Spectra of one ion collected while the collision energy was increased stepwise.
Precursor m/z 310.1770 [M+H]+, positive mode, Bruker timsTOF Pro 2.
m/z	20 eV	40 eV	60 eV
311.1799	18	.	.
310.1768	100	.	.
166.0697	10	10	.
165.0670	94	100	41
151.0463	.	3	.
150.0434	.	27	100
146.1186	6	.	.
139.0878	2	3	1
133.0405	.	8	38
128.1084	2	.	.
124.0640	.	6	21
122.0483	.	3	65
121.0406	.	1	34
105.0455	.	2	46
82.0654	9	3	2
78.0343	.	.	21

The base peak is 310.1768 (C15H24N3O4+) when the collision energy is low and 150.0434 (C7H6N2O2+) when it is high.
{"fragments": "165.0670 C8H9N2O2+, 150.0434 C7H6N2O2+, 133.0405 C7H5N2O+, 124.0640 C6H8N2O+, 122.0483 C6H6N2O+, 121.0406 C6H5N2O+, 105.0455 C6H5N2+, 78.0343 C5H4N+", "formula": "C15H23N3O4", "smiles": "CCOC1CC(O)(CNC(=O)Nc2ccc(OC)nc2C)C1", "name": "3-[(3-ethoxy-1-hydroxycyclobutyl)methyl]-1-(6-methoxy-2-methylpyridin-3-yl)urea"}
